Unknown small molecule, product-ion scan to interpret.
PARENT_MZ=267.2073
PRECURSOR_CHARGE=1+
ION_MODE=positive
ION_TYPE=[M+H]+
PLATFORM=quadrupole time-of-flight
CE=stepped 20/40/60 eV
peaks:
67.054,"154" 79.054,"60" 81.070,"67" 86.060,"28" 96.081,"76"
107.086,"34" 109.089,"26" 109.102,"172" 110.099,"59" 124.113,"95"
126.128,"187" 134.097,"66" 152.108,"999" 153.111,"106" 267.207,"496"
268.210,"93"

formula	C15H26N2O2
groups	urea; piperidine
smiles	O=C(NCCC1CCCO1)N1CCCC2CCCC21
name	N-[2-(oxolan-2-yl)ethyl]-octahydro-1H-cyclopenta[b]pyridine-1-carboxamide
